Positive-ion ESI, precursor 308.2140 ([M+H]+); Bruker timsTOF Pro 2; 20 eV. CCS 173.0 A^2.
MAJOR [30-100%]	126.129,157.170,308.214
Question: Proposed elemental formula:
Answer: C17H26FN3O
Question: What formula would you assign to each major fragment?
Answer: 157.170 C9H21N2+; 126.129 C8H16N+
Question: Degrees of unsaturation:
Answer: 6
Question: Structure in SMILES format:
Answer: CCCN1CCC(N(C)C(=O)NCc2ccccc2F)CC1
